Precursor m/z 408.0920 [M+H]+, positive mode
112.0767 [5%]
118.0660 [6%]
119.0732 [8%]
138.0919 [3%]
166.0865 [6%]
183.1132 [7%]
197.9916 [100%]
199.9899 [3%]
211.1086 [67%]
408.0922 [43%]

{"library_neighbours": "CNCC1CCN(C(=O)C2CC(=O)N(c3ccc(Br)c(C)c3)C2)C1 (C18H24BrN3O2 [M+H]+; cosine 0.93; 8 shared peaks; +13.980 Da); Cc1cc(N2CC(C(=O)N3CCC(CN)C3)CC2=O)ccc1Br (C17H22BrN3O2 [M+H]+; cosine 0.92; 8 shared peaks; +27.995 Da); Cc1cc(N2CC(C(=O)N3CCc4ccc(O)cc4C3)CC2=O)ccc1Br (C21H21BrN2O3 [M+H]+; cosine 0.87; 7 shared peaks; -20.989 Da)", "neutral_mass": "407.0845", "formula": "C18H22BrN3O3", "fragments": "211.1086 C10H15N2O3+, 197.9916 C8H9BrN+, 119.0732 C8H9N+", "rdbe": "9", "groups": "amide; lactam; benzene ring; piperidine; aryl bromide", "smiles": "O=C1CC(C(=O)N2CCC(C(N)=O)CC2)CN1c1ccc(Br)c(C)c1", "name": "1-[1-(4-bromo-3-methylphenyl)-5-oxopyrrolidine-3-carbonyl]piperidine-4-carboxamide", "instrument": "Bruker timsTOF Pro 2", "collision_energy": "20/40/60 eV combined", "ccs": "187.0"}
